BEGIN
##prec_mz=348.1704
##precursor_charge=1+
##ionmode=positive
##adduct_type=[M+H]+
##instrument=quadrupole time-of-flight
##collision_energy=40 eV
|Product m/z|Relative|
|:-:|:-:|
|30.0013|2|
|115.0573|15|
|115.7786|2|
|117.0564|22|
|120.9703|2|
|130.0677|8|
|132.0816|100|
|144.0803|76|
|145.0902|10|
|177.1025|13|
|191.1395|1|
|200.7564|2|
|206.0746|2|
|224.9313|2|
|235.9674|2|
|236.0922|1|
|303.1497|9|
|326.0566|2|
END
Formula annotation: C21H21N3O2. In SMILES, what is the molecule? C1c2ccccc2CC(C(N)=O)N1C(=O)Cc1c[nH]c2c(C)cccc12.
